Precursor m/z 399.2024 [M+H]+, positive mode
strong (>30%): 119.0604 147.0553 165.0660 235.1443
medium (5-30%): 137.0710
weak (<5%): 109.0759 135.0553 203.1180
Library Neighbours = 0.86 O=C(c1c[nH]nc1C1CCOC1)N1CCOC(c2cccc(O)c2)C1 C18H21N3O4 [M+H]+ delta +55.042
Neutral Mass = 398.1954
Candidate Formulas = C11H24F2N10O4 (+0.3 ppm), C21H26N4O4 (-0.7 ppm), C14H23FN10O3 (+3.2 ppm); 44 CHNOPSFCl formulas within 5 ppm
Formula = C21H26N4O4
Fragments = 235.1443 C13H19N2O2+; 165.0660 C8H9N2O2+; 147.0553 C8H7N2O+; 137.0710 C7H9N2O+; 119.0604 C7H7N2+
Smiles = COC(=O)c1ccc(N2CCN(C(=O)c3cn[nH]c3C3CCCO3)C(C)C2)cc1
Instrument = Orbitrap ID-X
Collision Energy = NCE 30
